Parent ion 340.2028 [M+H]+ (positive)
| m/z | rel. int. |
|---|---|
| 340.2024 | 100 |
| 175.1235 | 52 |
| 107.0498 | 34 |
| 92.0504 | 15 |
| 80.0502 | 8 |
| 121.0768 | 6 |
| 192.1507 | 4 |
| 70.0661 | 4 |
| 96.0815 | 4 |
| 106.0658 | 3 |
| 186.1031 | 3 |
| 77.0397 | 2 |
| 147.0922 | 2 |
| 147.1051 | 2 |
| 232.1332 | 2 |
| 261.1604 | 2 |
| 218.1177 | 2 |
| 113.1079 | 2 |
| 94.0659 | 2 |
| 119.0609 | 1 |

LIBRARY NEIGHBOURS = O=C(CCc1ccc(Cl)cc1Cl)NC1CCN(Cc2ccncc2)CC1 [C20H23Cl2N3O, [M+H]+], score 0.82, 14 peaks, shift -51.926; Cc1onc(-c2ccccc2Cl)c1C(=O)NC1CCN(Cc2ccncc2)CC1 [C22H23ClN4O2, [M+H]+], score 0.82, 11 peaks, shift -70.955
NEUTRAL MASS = 339.1947
FORMULA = C20H25N3O2
FRAGMENTS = 192.1507 C11H18N3+; 175.1235 C11H15N2+; 121.0768 C7H9N2+; 107.0498 C7H7O+; 96.0815 C6H10N+; 92.0504 C6H6N+; 80.0502 C5H6N+; 70.0661 C4H8N+
SMILES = O=C(CCc1ccc(O)cc1)NC1CCN(Cc2ccncc2)CC1
INSTRUMENT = Bruker timsTOF Pro 2
COLLISION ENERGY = stepped 20/40/60 eV
CCS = 179.8
